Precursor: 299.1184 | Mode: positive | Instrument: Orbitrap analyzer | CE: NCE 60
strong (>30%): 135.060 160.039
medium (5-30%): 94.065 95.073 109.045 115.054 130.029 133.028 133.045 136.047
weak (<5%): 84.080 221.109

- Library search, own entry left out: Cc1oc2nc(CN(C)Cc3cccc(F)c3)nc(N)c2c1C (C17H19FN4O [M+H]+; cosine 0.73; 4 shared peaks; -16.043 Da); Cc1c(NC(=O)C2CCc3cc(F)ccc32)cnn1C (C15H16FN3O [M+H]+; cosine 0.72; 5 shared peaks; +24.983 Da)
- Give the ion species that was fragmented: [M+H]+
- MONOISOTOPIC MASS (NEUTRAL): 298.1118
- Which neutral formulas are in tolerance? C17H15FN2O2 (-2.1 ppm), C18H19O2P (-3.8 ppm), C10H15FN8S (-4.4 ppm), C19H19ClO (-4.4 ppm); 20 CHNOPSFCl formulas within 5 ppm
- Identify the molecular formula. C17H15FN2O2
- Substructure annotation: imide; primary amine; benzene ring; aryl fluoride
- Structure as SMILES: NC(Cc1cccc(F)c1)CN1C(=O)c2ccccc2C1=O
